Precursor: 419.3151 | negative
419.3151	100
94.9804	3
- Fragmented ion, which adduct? [M-H]-
- Deduce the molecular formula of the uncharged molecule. C26H44O4
- How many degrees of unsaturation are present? 5
- Which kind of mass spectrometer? Orbitrap ID-X
- Which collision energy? stepped or merged NCE 20/60
